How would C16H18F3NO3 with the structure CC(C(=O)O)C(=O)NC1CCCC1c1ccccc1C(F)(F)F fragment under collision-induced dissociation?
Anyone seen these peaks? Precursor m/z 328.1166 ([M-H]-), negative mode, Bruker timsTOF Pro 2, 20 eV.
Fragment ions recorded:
(72.0461; 7) <C3H6NO->; (75.0259; 2);
(168.0822; 11) <C12H10N->; (188.0871; 6) <C12H11FN->;
(224.1056; 3); (264.1211; 100) <C15H16F2NO->;
(284.1255; 10) <C15H17F3NO->
